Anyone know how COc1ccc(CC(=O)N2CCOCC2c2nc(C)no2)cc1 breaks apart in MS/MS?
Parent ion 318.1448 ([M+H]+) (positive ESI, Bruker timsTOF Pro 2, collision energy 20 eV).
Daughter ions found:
86.0608|53.4%
121.0656|100.0%
170.0930|43.7%
234.1129|5.9%
318.1448|6.4%
